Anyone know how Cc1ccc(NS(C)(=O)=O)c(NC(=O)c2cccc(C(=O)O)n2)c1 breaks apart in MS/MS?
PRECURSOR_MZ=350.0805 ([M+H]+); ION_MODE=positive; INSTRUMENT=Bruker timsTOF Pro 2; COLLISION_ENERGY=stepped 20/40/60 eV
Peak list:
mz=149.072, abundance=239
mz=170.084, abundance=86
mz=183.092, abundance=346
mz=198.103, abundance=325
mz=207.079, abundance=98
mz=208.087, abundance=364
mz=209.095, abundance=337
mz=210.102, abundance=103
mz=243.101, abundance=313
mz=253.085, abundance=227
mz=254.092, abundance=163
mz=271.096, abundance=999
Ion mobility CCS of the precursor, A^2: 182.0
